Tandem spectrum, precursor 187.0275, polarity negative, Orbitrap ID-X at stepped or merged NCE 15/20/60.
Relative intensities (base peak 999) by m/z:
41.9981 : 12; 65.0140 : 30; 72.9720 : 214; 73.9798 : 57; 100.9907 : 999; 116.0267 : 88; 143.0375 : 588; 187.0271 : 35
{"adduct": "[M-H]-", "fragments": "143.0375 C6H8ClN2-; 100.9907 C3H2ClN2-", "neutral_losses": "CO2 (carbon dioxide) to 143.0375", "formula": "C7H9ClN2O2", "groups": "carboxylic acid, pyrazole, aryl chloride", "smiles": "CC(C)n1ncc(Cl)c1C(=O)O"}
